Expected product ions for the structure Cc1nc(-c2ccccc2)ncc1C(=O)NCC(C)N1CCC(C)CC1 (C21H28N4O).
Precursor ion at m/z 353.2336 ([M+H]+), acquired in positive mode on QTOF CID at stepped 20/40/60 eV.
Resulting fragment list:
Abundant at m/z 197.0715 254.1292 353.2343.
Less abundant at m/z 100.1124 142.0654 169.0762.
Low abundance at m/z 104.0498 117.0575 140.1437.
CCS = 195.9
